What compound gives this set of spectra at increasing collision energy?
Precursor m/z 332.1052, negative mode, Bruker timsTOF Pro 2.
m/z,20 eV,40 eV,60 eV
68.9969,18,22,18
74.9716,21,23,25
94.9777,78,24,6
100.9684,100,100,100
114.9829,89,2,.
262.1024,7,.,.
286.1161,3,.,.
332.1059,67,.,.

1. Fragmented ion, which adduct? [M-H]-
2. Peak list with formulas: 114.9829 C2H2F3S-, 100.9684 CF3S-, 94.9777 C2HF2S-, 74.9716 C2FS-, 68.9969 CF3-
3. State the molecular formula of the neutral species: C14H18F3N3OS
4. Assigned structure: Cc1cccc(N2CCC(NC(=O)CSC(F)(F)F)CC2)n1
